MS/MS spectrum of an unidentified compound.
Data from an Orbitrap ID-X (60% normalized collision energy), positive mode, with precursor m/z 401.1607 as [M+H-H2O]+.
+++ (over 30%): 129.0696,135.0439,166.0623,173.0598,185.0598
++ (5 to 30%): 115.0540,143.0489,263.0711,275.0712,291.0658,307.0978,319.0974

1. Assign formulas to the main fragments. 319.0974 C20H15O4+; 263.0711 C17H11O3+; 185.0598 C12H9O2+; 173.0598 C11H9O2+; 166.0623 C9H10O3+; 143.0489 C10H7O+; 135.0439 C8H7O2+; 115.0540 C9H7+
2. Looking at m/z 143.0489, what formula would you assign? C10H7O+
3. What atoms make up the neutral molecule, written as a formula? C22H26O8
4. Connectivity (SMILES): COc1cc(C2c3cc4c(cc3C(O)C(CO)C2CO)OCO4)cc(OC)c1OC
5. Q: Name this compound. Picropodophyllol
